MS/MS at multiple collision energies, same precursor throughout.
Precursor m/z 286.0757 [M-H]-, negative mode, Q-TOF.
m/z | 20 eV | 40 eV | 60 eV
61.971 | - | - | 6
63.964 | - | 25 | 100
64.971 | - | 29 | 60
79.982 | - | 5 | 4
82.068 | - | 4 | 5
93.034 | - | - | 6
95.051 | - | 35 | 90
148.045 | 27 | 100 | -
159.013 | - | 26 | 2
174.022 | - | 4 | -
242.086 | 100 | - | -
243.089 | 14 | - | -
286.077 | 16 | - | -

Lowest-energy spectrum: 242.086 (C11H16NO3S-) on top. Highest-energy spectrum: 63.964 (O2S-) on top.
1. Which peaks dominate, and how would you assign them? 242.086 C11H16NO3S-, 159.013 C6H7O3S-, 148.045 C5H10NO2S-, 95.051 C6H7O-, 64.971 HO2S-, 63.964 O2S-
2. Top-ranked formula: C12H17NO5S
3. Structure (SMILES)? Cc1cc(S(=O)(=O)N2CC(C)C(C(=O)O)C2)c(C)o1
